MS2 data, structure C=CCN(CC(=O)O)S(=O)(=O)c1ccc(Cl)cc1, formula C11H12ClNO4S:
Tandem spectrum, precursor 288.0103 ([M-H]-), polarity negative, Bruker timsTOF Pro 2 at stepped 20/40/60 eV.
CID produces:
[(174.961 100); (110.999 15); (230.005 6); (126.993 3)]
CCS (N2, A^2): 243.1
